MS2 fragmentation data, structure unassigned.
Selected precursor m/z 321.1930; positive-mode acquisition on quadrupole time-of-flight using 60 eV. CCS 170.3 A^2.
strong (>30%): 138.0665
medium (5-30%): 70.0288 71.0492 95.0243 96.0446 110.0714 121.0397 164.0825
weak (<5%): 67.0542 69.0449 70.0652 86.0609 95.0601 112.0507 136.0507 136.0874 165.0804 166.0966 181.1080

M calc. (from [M+H]+): 321.1930 - 1.0073 = 320.1857 Da
Of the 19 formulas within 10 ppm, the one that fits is C16H24N4O3 (+2.8 ppm, RDBE 7).
Proposed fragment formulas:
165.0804 C9H11NO2+, loss of C7H14N3O
164.0825 C8H10N3O+, loss of C8H15NO2
138.0665 C6H8N3O+, loss of C10H17NO2
121.0397 C6H5N2O+, loss of C10H20N2O2
110.0714 C5H8N3+, loss of C11H17NO3
96.0446 C5H6NO+, loss of C11H19N3O2
95.0243 C4H3N2O+, loss of C12H22N2O2
71.0492 C4H7O+, loss of C12H18N4O2
70.0288 C3H4NO+, loss of C13H21N3O2
The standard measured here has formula C16H24N4O3 and structure CCOc1ccnc(N2CCN(C(=O)CC3CCCO3)CC2)n1.
